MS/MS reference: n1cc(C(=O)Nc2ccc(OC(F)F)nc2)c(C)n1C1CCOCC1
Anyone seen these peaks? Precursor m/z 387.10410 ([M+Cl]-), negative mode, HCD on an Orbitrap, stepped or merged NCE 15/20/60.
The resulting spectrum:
61.98776 (Intensität 3);
80.05001 (Intensität 5) C5H6N-;
81.04520 (Intensität 14) C4H5N2-;
107.06089 (Intensität 8) C6H7N2-;
108.03235 (Intensität 3);
135.01933 (Intensität 4) C6H3N2O2-;
135.09212 (Intensität 4) C8H11N2-;
139.03072 (Intensität 2);
159.03680 (Intensität 9);
165.10260 (Intensität 20) C9H13N2O-;
351.12714 (Intensität 100) C16H17F2N4O3-
